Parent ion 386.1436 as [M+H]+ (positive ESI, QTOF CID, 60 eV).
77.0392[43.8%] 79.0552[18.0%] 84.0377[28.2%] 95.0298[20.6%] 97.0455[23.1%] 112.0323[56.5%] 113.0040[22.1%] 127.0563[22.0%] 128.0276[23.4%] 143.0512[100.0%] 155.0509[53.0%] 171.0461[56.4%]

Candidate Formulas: C18H24FNO5S (+1.0 ppm), C16H21ClF5N3 (+5.0 ppm), C11H21F2N7O4S (+5.0 ppm), C14H15F4N9 (-6.1 ppm), C24H17F2N3 (-7.1 ppm); 106 CHNOPSFCl formulas within 10 ppm
Formula: C18H24FNO5S
Fragments: 155.0509 C8H8FO2+, 143.0512 C7H8FO2+, 127.0563 C7H8FO+, 112.0323 C6H5FO+, 97.0455 C6H6F+, 95.0298 C6H4F+
Rdbe: 7
Smiles: COc1cc(F)c(S(=O)(=O)N2CC3(CCOCC3)C2C2CC2)cc1OC
